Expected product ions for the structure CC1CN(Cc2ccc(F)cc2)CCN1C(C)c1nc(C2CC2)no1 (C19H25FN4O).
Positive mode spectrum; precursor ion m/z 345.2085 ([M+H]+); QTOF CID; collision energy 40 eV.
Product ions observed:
mz,intensity
84.081,2
98.097,9
109.045,100
111.092,19
113.107,3
125.108,5
126.115,8
164.087,19
178.103,6
192.119,5
220.138,45
235.161,69
Collision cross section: 181.6
